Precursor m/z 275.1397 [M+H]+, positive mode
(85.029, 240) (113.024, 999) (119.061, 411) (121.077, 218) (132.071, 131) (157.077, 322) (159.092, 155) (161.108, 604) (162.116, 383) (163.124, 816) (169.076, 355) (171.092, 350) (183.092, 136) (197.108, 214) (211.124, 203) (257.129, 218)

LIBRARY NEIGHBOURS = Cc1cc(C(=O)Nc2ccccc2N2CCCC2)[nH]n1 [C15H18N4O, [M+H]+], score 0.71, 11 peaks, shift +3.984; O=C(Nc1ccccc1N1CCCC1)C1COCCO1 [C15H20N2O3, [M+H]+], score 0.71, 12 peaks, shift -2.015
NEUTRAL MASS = 274.1317
FORMULA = C15H18N2O3
FRAGMENTS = 171.092 C11H11N2+, 169.076 C11H9N2+, 163.124 C10H15N2+, 162.116 C10H14N2+, 161.108 C10H13N2+, 157.077 C10H9N2+, 119.061 C7H7N2+, 113.024 C5H5O3+
GROUPS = carboxylic acid; amide; aniline nitrogen; benzene ring; pyrrolidine
SMILES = O=C(O)C1CC1C(=O)Nc1ccccc1N1CCCC1
INSTRUMENT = Bruker timsTOF Pro 2
COLLISION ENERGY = 40 eV
CCS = 166.5
